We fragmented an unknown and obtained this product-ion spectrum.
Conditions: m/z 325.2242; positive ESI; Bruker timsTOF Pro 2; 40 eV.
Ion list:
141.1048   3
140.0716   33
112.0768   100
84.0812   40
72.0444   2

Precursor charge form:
[M+H]+
Neutral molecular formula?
C16H28N4O3
Key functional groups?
amide, lactam, urea, piperazine
Annotated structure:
CN(C)C(=O)N1CCN(C(=O)CN2CCCCC2=O)C(C)(C)C1
Name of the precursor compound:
N,N,3,3-tetramethyl-4-[2-(2-oxopiperidin-1-yl)acetyl]piperazine-1-carboxamide
